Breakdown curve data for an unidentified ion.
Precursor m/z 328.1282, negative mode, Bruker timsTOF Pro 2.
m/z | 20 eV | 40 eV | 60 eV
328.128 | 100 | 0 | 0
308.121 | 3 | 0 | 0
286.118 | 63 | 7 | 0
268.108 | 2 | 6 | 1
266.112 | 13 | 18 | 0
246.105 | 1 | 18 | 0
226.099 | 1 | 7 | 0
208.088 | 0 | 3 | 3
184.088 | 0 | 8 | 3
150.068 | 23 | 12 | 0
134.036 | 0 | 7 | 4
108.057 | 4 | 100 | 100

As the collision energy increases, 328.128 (C15H17F3N3O2-) gives way to 108.057 (C5H6N3-) as the dominant ion.
- How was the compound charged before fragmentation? [M-H]-
- Formula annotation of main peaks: 286.118 C13H15F3N3O-, 150.068 C7H8N3O-, 108.057 C5H6N3-
- Best-fit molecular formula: C15H18F3N3O2
- Compound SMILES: CC(=O)Nc1cccnc1NC(=O)C1CCCC(C(F)(F)F)C1
